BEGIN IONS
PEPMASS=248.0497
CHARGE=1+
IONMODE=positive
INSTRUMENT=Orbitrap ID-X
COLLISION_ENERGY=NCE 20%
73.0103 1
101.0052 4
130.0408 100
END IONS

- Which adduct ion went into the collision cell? [M+H]+
- Formula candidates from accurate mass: C6H12F3N3S2 (-0.2 ppm), C8H10FN3O3S (-1.1 ppm), C9H3F2N7 (+2.5 ppm), C5H8F3N3O5 (+3.3 ppm); 14 CHNOPSFCl formulas within 5 ppm
- Give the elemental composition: C8H10FN3O3S
- Compound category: Nucleosides, nucleotides, and analogues > Nucleoside and nucleotide analogues > 3-thia pyrimidine nucleosides
- Detected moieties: alcohol; thioether; pyrimidine; aryl fluoride
- 2D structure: C1SC(CO)OC1n1cc(F)c(N)nc1=O
- Name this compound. Emtricitabine
